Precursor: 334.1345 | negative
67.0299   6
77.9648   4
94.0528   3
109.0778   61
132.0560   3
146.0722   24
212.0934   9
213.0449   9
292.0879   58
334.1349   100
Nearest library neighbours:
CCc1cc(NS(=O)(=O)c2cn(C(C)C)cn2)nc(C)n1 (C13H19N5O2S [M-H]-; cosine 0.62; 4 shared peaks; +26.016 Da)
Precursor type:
[M-H]-
What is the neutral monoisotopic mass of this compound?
335.1416
Which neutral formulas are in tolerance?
C15H21N5O2S (+0.5 ppm), C10H16F3N9O (-3.6 ppm), C12H23Cl2N7 (+7.7 ppm); 46 CHNOPSFCl formulas within 10 ppm
Based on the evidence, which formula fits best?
C15H21N5O2S
Determine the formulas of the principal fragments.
292.0879 C12H14N5O2S-, 146.0722 C8H8N3-, 109.0778 C6H9N2-, 77.9648 NO2S-, 67.0299 C3H3N2-
Neutral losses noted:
C3H6 (propene) to 292.0879
Double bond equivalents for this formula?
8
Can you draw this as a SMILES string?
Cc1nc(NS(=O)(=O)c2cn(C(C)C)cn2)nc2c1CCCC2
MS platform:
Bruker timsTOF Pro 2
CE:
40 eV
Collision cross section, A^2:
252.9
